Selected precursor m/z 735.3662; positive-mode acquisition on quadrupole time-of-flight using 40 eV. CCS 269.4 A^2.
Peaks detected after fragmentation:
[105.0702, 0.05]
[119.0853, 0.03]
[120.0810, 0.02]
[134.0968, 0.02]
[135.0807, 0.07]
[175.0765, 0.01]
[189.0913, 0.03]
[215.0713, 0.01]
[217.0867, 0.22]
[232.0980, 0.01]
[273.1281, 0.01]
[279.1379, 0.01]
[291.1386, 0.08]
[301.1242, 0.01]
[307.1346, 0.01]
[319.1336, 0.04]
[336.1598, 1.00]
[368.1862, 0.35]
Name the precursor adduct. [2M+H]+. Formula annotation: C22H25NO4. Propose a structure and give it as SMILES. COCc1ccc(CNC(=O)C2CC23CCOc2ccc(OC)cc23)cc1.
